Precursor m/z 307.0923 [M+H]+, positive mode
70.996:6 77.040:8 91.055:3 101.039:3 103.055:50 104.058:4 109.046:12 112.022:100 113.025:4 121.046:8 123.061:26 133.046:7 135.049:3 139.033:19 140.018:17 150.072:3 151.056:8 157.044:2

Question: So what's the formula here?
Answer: C15H15FN2O2S
Question: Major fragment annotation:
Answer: 151.056 C9H8FO+, 150.072 C9H9FN+, 133.046 C9H6F+, 123.061 C8H8F+, 121.046 C8H6F+, 109.046 C7H6F+
Question: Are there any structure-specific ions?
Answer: 109.046 = fluorobenzyl
Question: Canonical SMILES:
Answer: Cc1nc(CC(=O)NC2(c3ccccc3F)COC2)cs1
Question: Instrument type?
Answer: Bruker timsTOF Pro 2
Question: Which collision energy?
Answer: 40 eV
Question: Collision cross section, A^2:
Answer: 171.8
